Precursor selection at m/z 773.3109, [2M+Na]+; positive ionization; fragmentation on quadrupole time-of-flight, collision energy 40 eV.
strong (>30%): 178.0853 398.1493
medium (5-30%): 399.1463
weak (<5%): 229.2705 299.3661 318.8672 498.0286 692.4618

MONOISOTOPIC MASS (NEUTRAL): 375.1594. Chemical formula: C19H22FN3O4. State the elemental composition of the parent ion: C38H44F2N6NaO8+. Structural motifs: carboxylic acid, amide, benzene ring, pyrazole, aryl fluoride. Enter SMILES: c1nn(-c2ccccc2F)c(C)c1C(=O)N(CCC(=O)O)C1CCOCC1.
